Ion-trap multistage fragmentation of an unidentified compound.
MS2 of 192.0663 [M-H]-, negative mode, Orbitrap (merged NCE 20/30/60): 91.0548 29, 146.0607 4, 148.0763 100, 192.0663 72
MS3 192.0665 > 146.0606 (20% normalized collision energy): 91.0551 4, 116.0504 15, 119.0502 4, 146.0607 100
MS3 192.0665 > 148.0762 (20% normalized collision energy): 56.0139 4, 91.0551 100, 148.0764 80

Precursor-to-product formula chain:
C10H10NO3- -(CH2O2)-> C9H8NO-
C10H10NO3- -(CO2)-> C9H10NO-
Question: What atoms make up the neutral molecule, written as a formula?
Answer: C10H11NO3
Question: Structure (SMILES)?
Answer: Cc1ccc(C(=O)NCC(=O)O)cc1
Question: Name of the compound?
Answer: 4-Methylhippuric acid
